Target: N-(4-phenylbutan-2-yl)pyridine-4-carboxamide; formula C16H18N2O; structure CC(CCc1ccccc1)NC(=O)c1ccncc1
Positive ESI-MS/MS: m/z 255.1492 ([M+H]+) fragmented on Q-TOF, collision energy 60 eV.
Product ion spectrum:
<peaks>
78.034[24] "C5H4N+"
79.042[25] "C5H5N+"
80.050[100] "C5H6N+"
91.055[9] "C7H7+"
93.058[4]
95.061[31] "C5H7N2+"
96.045[12] "C5H6NO+"
105.045[3] "C6H5N2+"
106.066[3]
123.056[17] "C6H7N2O+"
</peaks>
CCS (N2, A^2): 162.7
